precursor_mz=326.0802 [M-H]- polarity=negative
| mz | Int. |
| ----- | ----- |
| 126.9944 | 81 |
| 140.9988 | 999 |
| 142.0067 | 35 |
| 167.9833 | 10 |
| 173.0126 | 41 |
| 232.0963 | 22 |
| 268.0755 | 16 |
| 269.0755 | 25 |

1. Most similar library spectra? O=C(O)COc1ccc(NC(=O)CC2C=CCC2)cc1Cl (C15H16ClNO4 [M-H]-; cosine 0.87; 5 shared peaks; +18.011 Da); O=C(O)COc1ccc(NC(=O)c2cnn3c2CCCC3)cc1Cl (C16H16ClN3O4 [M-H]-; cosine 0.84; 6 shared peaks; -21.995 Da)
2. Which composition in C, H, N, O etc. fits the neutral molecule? C15H18ClNO5
3. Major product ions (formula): 173.0126 C9H3NO3-; 142.0067 C6H5ClNO-; 126.9944 C6H4ClO-
4. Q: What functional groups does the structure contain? carboxylic acid; amide; benzene ring; aryl chloride
5. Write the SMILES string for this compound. CC1CC(C(=O)Nc2ccc(OCC(=O)O)c(Cl)c2)CCO1
6. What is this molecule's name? 2-[2-chloro-4-(2-methyloxane-4-amido)phenoxy]acetic acid
7. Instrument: Bruker timsTOF Pro 2
8. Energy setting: 60 eV
9. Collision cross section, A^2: 181.8
